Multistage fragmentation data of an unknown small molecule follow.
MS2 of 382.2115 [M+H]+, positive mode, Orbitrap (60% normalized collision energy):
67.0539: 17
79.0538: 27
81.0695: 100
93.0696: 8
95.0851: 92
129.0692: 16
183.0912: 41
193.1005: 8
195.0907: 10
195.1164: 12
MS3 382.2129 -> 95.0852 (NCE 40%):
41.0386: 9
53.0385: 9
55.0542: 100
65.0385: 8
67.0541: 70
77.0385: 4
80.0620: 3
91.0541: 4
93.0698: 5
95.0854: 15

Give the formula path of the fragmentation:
C22H28N3O3+ -(C15H17N3O3)-> C7H11+
Formula	C22H27N3O3
Smiles	O(C)C(=O)CC1CCC(c2ccc(-c3nc(C(N)=O)c(C)nc3C)cc2)CC1
